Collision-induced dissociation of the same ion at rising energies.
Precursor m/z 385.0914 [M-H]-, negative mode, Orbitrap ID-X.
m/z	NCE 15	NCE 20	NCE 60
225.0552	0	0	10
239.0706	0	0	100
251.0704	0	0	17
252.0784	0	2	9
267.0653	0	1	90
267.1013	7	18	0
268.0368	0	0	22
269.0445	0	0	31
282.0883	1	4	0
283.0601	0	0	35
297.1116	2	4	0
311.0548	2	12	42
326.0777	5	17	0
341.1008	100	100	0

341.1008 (C19H17O6-) is most intense at low collision energy but is overtaken by 239.0706 (C15H11O3-) at high collision energy.
Fragments	341.1008 C19H17O6-, 326.0777 C18H14O6-, 311.0548 C17H11O6-, 283.0601 C16H11O5-, 269.0445 C15H9O5-, 268.0368 C15H8O5-, 267.1013 C17H15O3-, 267.0653 C16H11O4-
Formula	C20H18O8
Smiles	O1C(=O)C(OC)CC(=O)C=C1c1cc(O)c(-c2ccc(O)cc2)c(O)c1OC
